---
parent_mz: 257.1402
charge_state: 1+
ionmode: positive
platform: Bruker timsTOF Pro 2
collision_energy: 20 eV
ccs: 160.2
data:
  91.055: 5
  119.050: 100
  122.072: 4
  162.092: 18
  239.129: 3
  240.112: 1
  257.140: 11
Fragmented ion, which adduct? [M+H]+. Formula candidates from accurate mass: C6H18ClFN8 (+0.9 ppm), C14H16N4O (+2.0 ppm), C11H17FN4O2 (-2.5 ppm), C13H20O5 (+7.2 ppm), C7H13FN10 (+8.0 ppm); 14 CHNOPSFCl formulas within 10 ppm. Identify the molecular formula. C14H16N4O. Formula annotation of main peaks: 162.092 C10H12NO+; 119.050 C8H7O+; 91.055 C7H7+. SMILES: Cc1ccccc1C(=O)NCCNc1cnccn1.
